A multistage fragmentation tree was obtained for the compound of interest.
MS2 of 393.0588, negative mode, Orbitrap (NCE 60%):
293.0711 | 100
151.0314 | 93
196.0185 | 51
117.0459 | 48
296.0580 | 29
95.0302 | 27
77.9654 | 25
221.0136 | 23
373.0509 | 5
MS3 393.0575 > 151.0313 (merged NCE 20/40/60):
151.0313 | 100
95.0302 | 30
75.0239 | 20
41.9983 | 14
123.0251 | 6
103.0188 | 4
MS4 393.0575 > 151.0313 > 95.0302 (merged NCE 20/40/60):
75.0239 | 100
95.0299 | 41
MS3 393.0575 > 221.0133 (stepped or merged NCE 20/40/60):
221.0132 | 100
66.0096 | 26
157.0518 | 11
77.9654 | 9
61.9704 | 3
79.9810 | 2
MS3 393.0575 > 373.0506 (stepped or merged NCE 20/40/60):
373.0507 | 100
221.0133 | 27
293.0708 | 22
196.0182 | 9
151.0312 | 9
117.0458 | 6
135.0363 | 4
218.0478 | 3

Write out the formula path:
C15H11F2N6O3S- -(C7H6F2N2O)-> C8H5N4O2S-
C15H11F2N6O3S- -(FH)-> C15H10FN6O3S-
{"adduct": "[M-H]-", "formula": "C15H12F2N6O3S", "smiles": "c1cc(Nc2nc(N)n(C(=O)c3c(F)cccc3F)n2)ccc1S(N)(=O)=O"}
